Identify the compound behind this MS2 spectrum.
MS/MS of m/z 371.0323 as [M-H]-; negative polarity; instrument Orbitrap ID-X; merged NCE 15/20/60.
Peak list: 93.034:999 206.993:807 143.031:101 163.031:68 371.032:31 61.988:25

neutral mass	372.0392
precursor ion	C15H10F3N2O4S-
fragments	206.993 C7H5F2O3S-; 163.031 C8H4FN2O-; 143.031 C7H5F2O-; 93.034 C6H5O-
formula	C15H11F3N2O4S
rdbe	10
groups	lactam; aniline nitrogen; sulfonamide; benzene ring; aryl fluoride
smiles	C1(=O)CN(S(=O)(=O)c2ccccc2OC(F)F)c2cccc(F)c2N1
name	4-[2-(difluoromethoxy)benzenesulfonyl]-8-fluoro-1,2,3,4-tetrahydroquinoxalin-2-one
